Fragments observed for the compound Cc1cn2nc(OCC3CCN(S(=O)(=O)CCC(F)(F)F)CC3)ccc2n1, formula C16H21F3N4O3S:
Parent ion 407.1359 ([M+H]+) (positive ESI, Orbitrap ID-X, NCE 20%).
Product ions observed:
medium (5–30 %) | 165.0913 / 166.0945 / 258.0775 / 310.0472 / 329.1302
large (> 30 %) | 98.0963 / 150.0662 / 407.1364
